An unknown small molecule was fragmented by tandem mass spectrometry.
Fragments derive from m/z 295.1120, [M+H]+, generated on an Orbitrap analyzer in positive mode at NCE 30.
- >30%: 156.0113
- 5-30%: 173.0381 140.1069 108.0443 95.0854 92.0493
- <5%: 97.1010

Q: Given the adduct [M+H]+, what is the neutral mass? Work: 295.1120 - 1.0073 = 294.1047 Da.
With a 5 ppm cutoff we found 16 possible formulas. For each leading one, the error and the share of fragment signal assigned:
C11H19FN2O4S -0.8 ppm, 100%
C14H18N2O3S +3.1 ppm, 100%
C10H17F2N4O2P -3.4 ppm, 100%
Rather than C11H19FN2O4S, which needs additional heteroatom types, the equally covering C14H18N2O3S is selected (+3.1 ppm, RDBE 7).
Product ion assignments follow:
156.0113 C6H6NO2S+, loss of C8H13NO
140.1069 C8H14NO+, loss of C6H5NO2S
108.0443 C6H6NO+, loss of C8H13NO2S
95.0854 C7H11+, loss of C7H8N2O3S
92.0493 C6H6N+, loss of C8H13NO3S
The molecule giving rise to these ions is O=C(NS(=O)(=O)Cc1cccnc1)C1CCC2CC2C1 (C14H18N2O3S).
